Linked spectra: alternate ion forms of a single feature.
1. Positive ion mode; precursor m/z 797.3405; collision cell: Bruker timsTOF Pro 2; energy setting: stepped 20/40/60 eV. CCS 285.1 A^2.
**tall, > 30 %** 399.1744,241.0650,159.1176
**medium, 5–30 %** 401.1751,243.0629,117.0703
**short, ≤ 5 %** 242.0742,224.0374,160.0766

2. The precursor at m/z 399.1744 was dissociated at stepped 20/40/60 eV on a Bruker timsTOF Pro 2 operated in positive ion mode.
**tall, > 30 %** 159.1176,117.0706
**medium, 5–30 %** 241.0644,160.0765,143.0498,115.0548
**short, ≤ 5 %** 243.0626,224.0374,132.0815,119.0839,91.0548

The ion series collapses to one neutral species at 398.1666 from 797.3405 as [2M+H]+; 398.1671 from 399.1744 as [M+H]+.
What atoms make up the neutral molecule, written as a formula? C22H26N2O3S. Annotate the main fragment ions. from the [2M+H]+ precursor, 224.0374 C10H10NO3S+; 159.1176 C12H15+; 117.0703 C9H9+. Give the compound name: N-[6-(propan-2-yl)-2,3-dihydro-1H-inden-1-yl]-7-sulfamoyl-2,3-dihydro-1H-indene-5-carboxamide. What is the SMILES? CC(C)c1ccc2c(c1)C(NC(=O)c1cc3c(c(S(N)(=O)=O)c1)CCC3)CC2.
